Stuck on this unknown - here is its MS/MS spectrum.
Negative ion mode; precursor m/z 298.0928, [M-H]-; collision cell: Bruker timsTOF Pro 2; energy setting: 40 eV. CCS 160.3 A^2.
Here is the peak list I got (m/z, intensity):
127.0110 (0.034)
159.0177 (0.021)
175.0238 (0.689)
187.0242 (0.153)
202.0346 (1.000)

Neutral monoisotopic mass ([M-H]-): 298.0928 + 1.0073 = 299.1001 Da
Within 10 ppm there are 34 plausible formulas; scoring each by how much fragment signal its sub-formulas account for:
C13H17NO7 -1.4 ppm, 100%
C9H22ClN5S2 -1.5 ppm, 100%
C12H12F3N5O +2.3 ppm, 100%
C10H17N7S2 +4.7 ppm, 100%
Fragment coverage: C12H12F3N5O equals C13H17NO7. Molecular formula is C12H12F3N5O (+2.3 ppm, RDBE 8).
Main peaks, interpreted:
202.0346 C6H3F3N5-, loss of C6H8O
187.0242 C6H2F3N4-, loss of C6H9NO
Portions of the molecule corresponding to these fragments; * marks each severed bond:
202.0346 *Nc1ccc2nnc(C(F)(F)F)n2n1
187.0242 *c1ccc2nnc(C(F)(F)F)n2n1
This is [(1R,4S)-4-{[3-(trifluoromethyl)-[1,2,4]triazolo[4,3-b]pyridazin-6-yl]amino}cyclopent-2-en-1-yl]methanol (C12H12F3N5O): OCC1C=CC(Nc2ccc3nnc(C(F)(F)F)n3n2)C1
